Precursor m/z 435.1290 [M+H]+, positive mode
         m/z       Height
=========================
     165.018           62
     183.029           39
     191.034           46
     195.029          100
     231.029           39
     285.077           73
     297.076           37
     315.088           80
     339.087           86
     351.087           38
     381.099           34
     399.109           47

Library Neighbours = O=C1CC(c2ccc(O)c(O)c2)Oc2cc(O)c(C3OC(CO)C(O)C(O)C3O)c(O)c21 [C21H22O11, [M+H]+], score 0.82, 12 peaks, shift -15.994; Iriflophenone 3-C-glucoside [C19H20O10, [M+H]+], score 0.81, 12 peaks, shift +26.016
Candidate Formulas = C21H22O10 (+1.0 ppm), C18H22F4N4S2 (-1.1 ppm), C11H28ClN8O2PS2 (+3.3 ppm), C30H20ClF (-4.7 ppm); 140 CHNOPSFCl formulas within 5 ppm
Formula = C21H22O10
Neutral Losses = H4O2 (two waters) to 399.109
Class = Phenylpropanoids and polyketides > Flavonoids > Flavonoid glycosides
Smiles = c1(O)c2c(cc(O)c1C1OC(CO)C(O)C(O)C1O)OC(c1ccc(O)cc1)CC2=O
Name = Naringenin-6-C-glucoside
Instrument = Orbitrap ID-X
Collision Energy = stepped or merged NCE 15/20/60
